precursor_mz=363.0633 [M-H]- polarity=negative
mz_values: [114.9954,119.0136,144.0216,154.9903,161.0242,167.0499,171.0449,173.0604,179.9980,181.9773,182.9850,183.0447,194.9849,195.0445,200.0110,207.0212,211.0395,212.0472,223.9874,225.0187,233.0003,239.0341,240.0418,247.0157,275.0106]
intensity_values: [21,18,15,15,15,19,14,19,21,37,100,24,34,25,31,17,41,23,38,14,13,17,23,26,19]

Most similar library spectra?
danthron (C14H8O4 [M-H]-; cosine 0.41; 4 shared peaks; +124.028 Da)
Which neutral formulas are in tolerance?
C17H12ClF3N4 (+0.9 ppm), C18H18FO3PS (+2.0 ppm), C18H17ClO6 (-2.2 ppm); 77 CHNOPSFCl formulas within 5 ppm
Formula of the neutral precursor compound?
C18H17ClO6
Calculate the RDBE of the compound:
10
Class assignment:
Benzene and substituted derivatives / Benzoic acids and derivatives
Natural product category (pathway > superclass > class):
Polyketides / Macrolides
Any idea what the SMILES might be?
O=C1C=CC=CC2OC2CC(C)OC(=O)c2c(O)cc(O)c(Cl)c2C1
Title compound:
radicicol
Instrument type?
Orbitrap ID-X
CE:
NCE 45%
